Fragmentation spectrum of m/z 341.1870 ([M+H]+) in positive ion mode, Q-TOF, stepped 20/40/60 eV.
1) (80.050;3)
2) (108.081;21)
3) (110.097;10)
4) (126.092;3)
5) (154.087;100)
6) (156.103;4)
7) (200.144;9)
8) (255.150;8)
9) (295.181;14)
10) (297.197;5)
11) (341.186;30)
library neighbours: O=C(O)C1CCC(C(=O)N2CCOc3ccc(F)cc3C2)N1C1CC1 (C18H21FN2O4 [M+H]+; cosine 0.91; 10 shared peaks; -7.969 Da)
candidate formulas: C17H31ClF2S (-1.7 ppm), C20H24N2O3 (+3.0 ppm), C25H24O (-8.8 ppm); 41 CHNOPSFCl formulas within 10 ppm
formula: C20H24N2O3
fragments: 295.181 C19H23N2O+, 154.087 C8H12NO2+, 108.081 C7H10N+
rdbe: 10
smiles: O=C(O)C1CCC(C(=O)N2CC3(CCC3)c3ccccc32)N1C1CC1
name: 1-cyclopropyl-5-({1',2'-dihydrospiro[cyclobutane-1,3'-indol]-1'-yl}carbonyl)pyrrolidine-2-carboxylic acid
